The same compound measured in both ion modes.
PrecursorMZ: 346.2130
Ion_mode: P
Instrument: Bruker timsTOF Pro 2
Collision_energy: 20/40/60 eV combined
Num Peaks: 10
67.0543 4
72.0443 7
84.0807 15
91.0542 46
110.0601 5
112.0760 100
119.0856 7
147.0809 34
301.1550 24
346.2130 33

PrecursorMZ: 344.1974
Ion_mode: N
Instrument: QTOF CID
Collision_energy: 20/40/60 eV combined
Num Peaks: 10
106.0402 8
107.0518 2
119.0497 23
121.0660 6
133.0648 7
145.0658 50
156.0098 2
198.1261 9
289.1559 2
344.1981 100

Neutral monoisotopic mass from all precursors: 345.2057 from 346.2130 as [M+H]+; 345.2047 from 344.1974 as [M-H]-.
{"formula": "C19H27N3O3", "fragments": "from the [M+H]+ precursor, 301.1550 C17H21N2O3+, 147.0809 C10H11O+, 112.0760 C6H10NO+, 91.0542 C7H7+, 84.0807 C5H10N+", "smiles": "CC(NC(=O)C1CCN(C(=O)N(C)C)CC1)C1COc2ccccc21"}
